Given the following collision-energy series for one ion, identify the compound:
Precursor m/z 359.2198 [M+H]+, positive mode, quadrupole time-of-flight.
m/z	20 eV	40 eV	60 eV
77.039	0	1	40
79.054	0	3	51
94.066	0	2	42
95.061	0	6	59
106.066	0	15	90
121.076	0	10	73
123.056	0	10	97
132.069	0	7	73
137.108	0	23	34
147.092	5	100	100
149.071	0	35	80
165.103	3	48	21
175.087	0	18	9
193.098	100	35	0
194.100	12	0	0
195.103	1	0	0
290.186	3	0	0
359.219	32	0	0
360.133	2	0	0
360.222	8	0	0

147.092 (C9H11N2+) becomes the base peak at high energy, while 193.098 (C10H13N2O2+) holds that role at low energy.
Q: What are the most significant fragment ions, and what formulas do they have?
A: 193.098 C10H13N2O2+; 175.087 C10H11N2O+; 165.103 C9H13N2O+; 149.071 C8H9N2O+; 147.092 C9H11N2+; 137.108 C8H13N2+; 132.069 C8H8N2+; 123.056 C6H7N2O+
Q: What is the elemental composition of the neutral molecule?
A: C18H26N6O2
Q: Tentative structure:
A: Cn1cc(C(=O)N2CCCC(Cn3ccnn3)C2)c(C2CCOCC2)n1
